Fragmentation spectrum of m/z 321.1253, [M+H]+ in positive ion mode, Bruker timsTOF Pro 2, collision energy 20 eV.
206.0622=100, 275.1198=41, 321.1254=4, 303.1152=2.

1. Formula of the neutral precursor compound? C16H17FN2O4
2. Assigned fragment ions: 275.1198 C15H16FN2O2+; 206.0622 C11H9FNO2+
3. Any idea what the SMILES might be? O=C(NC1(C(=O)O)CCC1)c1cc(N2CCCC2=O)ccc1F
